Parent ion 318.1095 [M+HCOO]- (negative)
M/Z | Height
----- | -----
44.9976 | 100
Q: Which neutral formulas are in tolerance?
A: C14H15N3O3 (-0.2 ppm), C9H16ClN7O (+3.0 ppm), C7H21ClN5O2P (-3.1 ppm), C8H16N7O2P (+3.6 ppm), C8H21Cl2N5O (-3.7 ppm); 12 CHNOPSFCl formulas within 5 ppm
Q: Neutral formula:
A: C14H15N3O3
Q: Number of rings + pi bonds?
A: 9
Q: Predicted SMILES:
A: CN1C(=O)CCC(N2Cc3c(N)cccc3C2=O)C1=O
Q: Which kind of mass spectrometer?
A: Orbitrap ID-X
Q: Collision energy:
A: 15% (normalized)
